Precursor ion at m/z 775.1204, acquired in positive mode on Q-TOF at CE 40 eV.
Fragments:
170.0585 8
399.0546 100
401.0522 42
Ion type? [2M+Na]+
Neutral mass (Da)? 376.0648
Write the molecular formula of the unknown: C18H17ClN2O3S
Precursor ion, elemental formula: C36H34Cl2N4NaO6S2+
Notes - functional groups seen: methoxy, thioether, benzene ring, aryl chloride
Which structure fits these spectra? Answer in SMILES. C(Sc1nnc(-c2ccccc2OCC)o1)c1c(Cl)cccc1OC
